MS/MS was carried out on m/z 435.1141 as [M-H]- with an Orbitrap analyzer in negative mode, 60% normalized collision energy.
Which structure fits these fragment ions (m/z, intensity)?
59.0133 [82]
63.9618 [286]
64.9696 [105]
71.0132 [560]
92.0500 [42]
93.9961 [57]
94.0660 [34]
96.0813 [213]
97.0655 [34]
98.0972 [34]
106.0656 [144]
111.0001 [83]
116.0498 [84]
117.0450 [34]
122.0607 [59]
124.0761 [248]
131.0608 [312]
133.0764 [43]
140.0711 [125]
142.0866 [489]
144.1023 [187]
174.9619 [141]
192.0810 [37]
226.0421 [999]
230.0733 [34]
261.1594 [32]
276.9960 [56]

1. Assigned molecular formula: C21H25ClN2O4S
2. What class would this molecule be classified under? Lipids and lipid-like molecules > Fatty Acyls > Fatty acids and conjugates
3. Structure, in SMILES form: C(CCCCCC(=O)O)NC1c2ccccc2N(C)S(=O)(=O)c2cc(Cl)ccc21
4. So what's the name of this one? Tianeptine
